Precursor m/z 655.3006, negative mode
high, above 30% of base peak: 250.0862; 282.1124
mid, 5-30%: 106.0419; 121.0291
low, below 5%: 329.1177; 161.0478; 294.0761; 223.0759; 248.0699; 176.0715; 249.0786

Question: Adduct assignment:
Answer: [M+HCOO]-
Question: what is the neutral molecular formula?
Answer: C37H42N2O6
Question: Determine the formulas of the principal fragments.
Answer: 329.1177 C22H17O3-, 282.1124 C17H16NO3-, 250.0862 C16H12NO2-, 223.0759 C15H11O2-, 161.0478 C9H7NO2-, 121.0291 C7H5O2-, 106.0419 C7H6O-
Question: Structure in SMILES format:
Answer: c1cc(O)ccc1CC1c2cc(Oc3cc(CC4c5cc(OC)c(OC)cc5CCN4C)ccc3O)c(OC)cc2CCN1C
Question: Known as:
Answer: Liensinine
Question: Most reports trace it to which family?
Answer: Nelumbonaceae
Question: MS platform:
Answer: Orbitrap ID-X
Question: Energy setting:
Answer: NCE 60
